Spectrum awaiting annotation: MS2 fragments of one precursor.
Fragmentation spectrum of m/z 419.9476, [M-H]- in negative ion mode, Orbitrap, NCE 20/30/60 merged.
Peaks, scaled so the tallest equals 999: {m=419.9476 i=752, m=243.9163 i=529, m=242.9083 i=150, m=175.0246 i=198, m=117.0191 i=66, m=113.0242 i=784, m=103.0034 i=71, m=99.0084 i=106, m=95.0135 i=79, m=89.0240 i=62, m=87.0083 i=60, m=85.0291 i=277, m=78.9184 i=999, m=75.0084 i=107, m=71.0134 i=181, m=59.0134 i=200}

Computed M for [M-H]-: 419.9476 + 1.0073 = 420.9549
Elemental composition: C14H13BrClNO7, -3.6 ppm, RDBE 8.
Fragment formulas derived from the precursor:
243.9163 C8H4BrClNO-, loss of an anhydro-hexuronic acid (C6H8O6)
113.0242 C5H5O3-, loss of C9H7BrClNO4; hexuronic-acid or hexose ring fragment
85.0291 C4H5O2-, loss of C10H7BrClNO5
78.9184 Br-, loss of C14H12ClNO7; bromide
59.0134 C2H3O2-, loss of C12H9BrClNO5; acetate or sugar cross-ring ion
Parts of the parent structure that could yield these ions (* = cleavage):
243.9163 *Oc1c[nH]c2ccc(Br)c(Cl)c12
Structure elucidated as O=C(O)C1OC(Oc2c[nH]c3ccc(Br)c(Cl)c23)C(O)C(O)C1O; its formula is C14H13BrClNO7.
Similar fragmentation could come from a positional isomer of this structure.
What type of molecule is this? Carbohydrates and carbohydrate conjugates
